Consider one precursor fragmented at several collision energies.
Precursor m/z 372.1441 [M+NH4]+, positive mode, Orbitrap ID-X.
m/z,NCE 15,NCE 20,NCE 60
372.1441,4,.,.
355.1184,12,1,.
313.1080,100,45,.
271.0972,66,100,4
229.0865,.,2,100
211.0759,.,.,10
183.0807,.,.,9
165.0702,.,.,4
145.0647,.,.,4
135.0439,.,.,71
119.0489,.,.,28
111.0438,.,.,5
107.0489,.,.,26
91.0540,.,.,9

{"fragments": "355.1184 C20H19O6+, 313.1080 C18H17O5+, 271.0972 C16H15O4+, 135.0439 C8H7O2+, 119.0489 C8H7O+, 107.0489 C7H7O+", "formula": "C20H18O6", "smiles": "CC(=O)Oc1ccc(C=Cc2cc(OC(C)=O)cc(OC(C)=O)c2)cc1", "name": "triacetylresveratrol"}
